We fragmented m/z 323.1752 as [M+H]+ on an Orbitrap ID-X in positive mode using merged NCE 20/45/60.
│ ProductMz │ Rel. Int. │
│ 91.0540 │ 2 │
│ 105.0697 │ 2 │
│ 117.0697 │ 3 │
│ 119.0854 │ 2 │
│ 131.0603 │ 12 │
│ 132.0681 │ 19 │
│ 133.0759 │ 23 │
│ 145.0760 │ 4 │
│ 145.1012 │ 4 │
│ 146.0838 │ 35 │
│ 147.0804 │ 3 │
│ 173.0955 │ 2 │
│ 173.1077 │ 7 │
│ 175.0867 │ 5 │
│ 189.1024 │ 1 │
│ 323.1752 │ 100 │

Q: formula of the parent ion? C20H23N2O2+
Fragment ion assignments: 175.0867 C10H11N2O+; 173.1077 C11H13N2+; 146.0838 C9H10N2+; 145.1012 C11H13+; 145.0760 C9H9N2+; 133.0759 C8H9N2+; 132.0681 C8H8N2+; 131.0603 C8H7N2+
What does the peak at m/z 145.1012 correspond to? C11H13+
Based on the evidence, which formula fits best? C20H22N2O2
Calculate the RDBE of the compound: 11
Best-matching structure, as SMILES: C(O)(COc1ccc2c(c1)CCC2)Cn1c(C)nc2ccccc21
